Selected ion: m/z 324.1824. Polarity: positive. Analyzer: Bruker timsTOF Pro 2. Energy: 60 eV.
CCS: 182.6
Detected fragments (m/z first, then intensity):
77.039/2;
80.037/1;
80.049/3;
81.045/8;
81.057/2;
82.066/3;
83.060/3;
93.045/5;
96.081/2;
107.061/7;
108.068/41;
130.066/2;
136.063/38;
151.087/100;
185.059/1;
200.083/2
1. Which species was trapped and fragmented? [M+H]+
2. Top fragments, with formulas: 151.087 C8H11N2O+; 108.068 C6H8N2+; 81.045 C4H5N2+
3. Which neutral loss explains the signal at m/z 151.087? C10H11N3
4. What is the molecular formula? C18H21N5O
5. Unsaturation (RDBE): 11
6. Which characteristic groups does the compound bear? amide, benzene ring, pyrazole
7. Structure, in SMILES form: n1(C)nc(C(=O)Nc2c(C)cnn2-c2ccccc2)cc1C(C)C
